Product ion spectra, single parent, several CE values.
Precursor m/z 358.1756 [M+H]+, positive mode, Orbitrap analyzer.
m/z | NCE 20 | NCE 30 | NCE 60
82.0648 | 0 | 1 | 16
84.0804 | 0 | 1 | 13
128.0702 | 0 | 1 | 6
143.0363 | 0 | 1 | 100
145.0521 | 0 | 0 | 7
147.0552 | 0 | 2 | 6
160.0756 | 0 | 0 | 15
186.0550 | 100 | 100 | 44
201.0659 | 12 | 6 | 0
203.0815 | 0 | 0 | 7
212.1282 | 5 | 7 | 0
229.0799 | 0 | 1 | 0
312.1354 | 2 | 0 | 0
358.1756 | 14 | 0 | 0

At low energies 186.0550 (C11H8NO2+) dominates the spectrum; 143.0363 (C9H5NO+) does so at high energies.
Fragments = 201.0659 C11H9N2O2+, 186.0550 C11H8NO2+, 160.0756 C10H10NO+, 143.0363 C9H5NO+, 84.0804 C5H10N+, 82.0648 C5H8N+
Formula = C19H23N3O4
Smiles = CCOC(=O)N1CCC(NC(=O)c2c(OC)cnc3ccccc23)CC1
